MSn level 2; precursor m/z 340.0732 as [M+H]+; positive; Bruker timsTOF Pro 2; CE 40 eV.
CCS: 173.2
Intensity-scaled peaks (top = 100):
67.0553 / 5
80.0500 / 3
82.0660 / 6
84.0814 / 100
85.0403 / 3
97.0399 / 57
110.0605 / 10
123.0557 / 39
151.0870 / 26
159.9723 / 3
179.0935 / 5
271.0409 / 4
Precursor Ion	C14H16Cl2N5O+
Diagnostic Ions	84.0814 = tetrahydropyridinium (piperidine type)
Formula	C14H15Cl2N5O
Groups	urea; benzene ring; piperidine; aryl chloride
Smiles	O=C(Nc1cccc(Cl)c1Cl)N1CCCC(n2ccnn2)C1
